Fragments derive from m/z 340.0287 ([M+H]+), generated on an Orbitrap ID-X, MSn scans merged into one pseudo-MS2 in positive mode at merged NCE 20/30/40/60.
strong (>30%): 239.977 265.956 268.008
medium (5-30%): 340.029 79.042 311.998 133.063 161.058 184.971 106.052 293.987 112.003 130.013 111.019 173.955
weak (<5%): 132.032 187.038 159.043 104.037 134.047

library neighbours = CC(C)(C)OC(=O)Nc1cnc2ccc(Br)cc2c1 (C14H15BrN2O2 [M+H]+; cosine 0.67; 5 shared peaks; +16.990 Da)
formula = C13H14BrN3O3
smiles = CCOc1nc(C(=O)N(CC)c2ccc(Br)cn2)co1
name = N-(5-bromopyridin-2-yl)-2-ethoxy-N-ethyl-1,3-oxazole-4-carboxamide
